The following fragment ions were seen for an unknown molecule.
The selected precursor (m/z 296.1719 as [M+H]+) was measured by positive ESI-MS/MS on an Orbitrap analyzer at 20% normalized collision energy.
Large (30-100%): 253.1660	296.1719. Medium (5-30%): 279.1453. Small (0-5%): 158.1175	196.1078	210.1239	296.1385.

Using [M+H]+, the arithmetic 296.1719 - 1.0073 gives 295.1646 Da for M.
Only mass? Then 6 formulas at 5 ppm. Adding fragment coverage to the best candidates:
C13H21N5O3 +0.6 ppm, 100%
C13H29NO2S2 +2.2 ppm, 95%
C10H22FN5O4 -3.2 ppm, 95%
C8H22ClN9O +3.5 ppm, 95%
For C13H21N5O3, m/z 196.1078 corresponds to C9H14N3O2+; C13H29NO2S2 offers no such fragment.
Given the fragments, C13H21N5O3 is the most plausible formula (+0.6 ppm; RDBE 6).
Annotated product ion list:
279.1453 C13H19N4O3+, loss of ammonia (H3N)
253.1660 C12H21N4O2+, loss of isocyanic acid (CHNO)
Best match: COCc1nc(OC)cc(N2CCCN(C(N)=O)CC2)n1 [C13H21N5O3]
